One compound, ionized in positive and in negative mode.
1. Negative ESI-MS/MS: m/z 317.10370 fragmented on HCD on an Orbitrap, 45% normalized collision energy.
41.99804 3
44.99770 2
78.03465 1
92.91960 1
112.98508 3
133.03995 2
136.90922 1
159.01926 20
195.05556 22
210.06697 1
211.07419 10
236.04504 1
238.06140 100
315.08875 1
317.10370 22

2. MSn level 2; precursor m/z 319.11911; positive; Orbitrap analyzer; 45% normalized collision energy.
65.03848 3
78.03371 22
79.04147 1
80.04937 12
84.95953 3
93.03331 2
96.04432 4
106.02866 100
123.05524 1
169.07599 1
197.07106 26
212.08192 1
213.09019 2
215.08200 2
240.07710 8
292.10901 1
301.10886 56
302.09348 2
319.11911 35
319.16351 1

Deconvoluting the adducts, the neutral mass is 318.1110 from 317.10370 as [M-H]-; 318.1118 from 319.11911 as [M+H]+.
1. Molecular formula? C18H14N4O2
2. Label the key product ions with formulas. from the [M-H]- precursor, 238.06140 C13H8N3O2-; 211.07419 C12H9N3O-; 195.05556 C12H7N2O-; 159.01926 C8H3N2O2-; 41.99804 CNO-
3. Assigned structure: O=C(Nc1ccccc1NC(=O)c1cccnc1)c1cccnc1
